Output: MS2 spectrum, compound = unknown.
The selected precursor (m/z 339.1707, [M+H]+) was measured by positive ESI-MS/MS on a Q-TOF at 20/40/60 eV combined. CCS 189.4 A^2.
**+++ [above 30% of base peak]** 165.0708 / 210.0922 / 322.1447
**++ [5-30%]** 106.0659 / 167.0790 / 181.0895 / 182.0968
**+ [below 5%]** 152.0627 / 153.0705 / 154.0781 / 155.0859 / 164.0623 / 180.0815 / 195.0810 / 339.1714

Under [M+H]+, neutral M equals 339.1707 - 1.0073 = 338.1634 Da.
Even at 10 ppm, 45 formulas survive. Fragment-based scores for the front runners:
C11H24FN6O3P +0.8 ppm, 97%
C20H22N2O3 +1.1 ppm, 98%
C10H20F2N8O3 +2.3 ppm, 92%
In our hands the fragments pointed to C20H22N2O3: +1.1 ppm, RDBE 11.
The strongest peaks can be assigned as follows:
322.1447 C20H20NO3+, loss of ammonia (H3N)
210.0922 C14H12NO+, loss of C6H11NO2
182.0968 C13H12N+, loss of C7H11NO3
181.0895 C13H11N+, loss of C7H12NO3
165.0708 C13H9+, loss of C7H14N2O3
153.0705 C12H9+, loss of C8H14N2O3
106.0659 C7H8N+, loss of C13H15NO3
Fragment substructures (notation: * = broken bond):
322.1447 *Cc1ccc(-c2cccc(C(=O)NC3CCC(C(=O)O)C3)c2)cc1
210.0922 *C(=O)c1cccc(-c2ccc(CN)cc2)c1
182.0968 *c1cccc(-c2ccc(CN)cc2)c1
181.0895 *c1cccc(-c2ccc(CN)cc2)c1
Annotation: NCc1ccc(-c2cccc(C(=O)NC3CCC(C(=O)O)C3)c2)cc1, C20H22N2O3
